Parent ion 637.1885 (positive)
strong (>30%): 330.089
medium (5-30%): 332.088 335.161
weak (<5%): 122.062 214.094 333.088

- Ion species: [2M+Na]+
- Formula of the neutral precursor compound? C14H17N3O3S
- SMILES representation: Cc1nc(C(C)NC(=O)c2ccn(C)c2C)sc1C(=O)O
- MS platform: Bruker timsTOF Pro 2
- Which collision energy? stepped 20/40/60 eV
- CCS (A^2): 247.6
